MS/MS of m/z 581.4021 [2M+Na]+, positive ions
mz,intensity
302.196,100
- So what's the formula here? C14H25N5O
- Can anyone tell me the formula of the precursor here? C28H50N10NaO2+
- Top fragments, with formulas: 302.196 C14H25N5NaO+
- Which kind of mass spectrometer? Bruker timsTOF Pro 2
- CE: 20 eV
- CCS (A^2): 267.6
